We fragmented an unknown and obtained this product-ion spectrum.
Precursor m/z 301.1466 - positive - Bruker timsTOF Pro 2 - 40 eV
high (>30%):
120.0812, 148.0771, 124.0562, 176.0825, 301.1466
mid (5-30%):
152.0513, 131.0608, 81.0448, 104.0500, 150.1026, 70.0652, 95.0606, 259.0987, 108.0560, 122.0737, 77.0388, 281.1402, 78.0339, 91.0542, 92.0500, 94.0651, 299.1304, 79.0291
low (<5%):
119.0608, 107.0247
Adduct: [M+H]+
Neutral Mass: 300.1386
Precursor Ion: C16H18FN4O+
Fragments: 176.0825 C9H10N3O+; 152.0513 C8H7FNO+; 131.0608 C8H7N2+; 124.0562 C7H7FN+; 81.0448 C4H5N2+
Diagnostic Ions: 77.0388 = phenyl, 70.0652 = pyrrolinium (proline/pyrrolidine immonium)
Formula: C16H17FN4O
Rdbe: 10
Groups: amide; aniline nitrogen; benzene ring; pyrrolidine; aryl fluoride
Smiles: Cc1cccc(F)c1NC(=O)c1ccc(N2CCCC2)nn1
